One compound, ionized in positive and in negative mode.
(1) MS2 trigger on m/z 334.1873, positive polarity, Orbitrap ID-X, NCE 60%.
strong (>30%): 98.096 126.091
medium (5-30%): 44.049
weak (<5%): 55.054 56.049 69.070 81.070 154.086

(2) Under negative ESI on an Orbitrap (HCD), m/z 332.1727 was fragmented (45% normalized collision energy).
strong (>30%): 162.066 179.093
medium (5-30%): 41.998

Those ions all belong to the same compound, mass 333.1800 from 334.1873 as [M+H]+, 333.1800 from 332.1727 as [M-H]-.
1. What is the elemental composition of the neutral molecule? C16H23N5O3
2. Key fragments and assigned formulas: from the [M+H]+ precursor, 126.091 C7H12NO+, 98.096 C6H12N+, 44.049 C2H6N+
3. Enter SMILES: O=C(CN1CCCCCC1=O)NC1CCN(c2ncc[nH]c2=O)C1
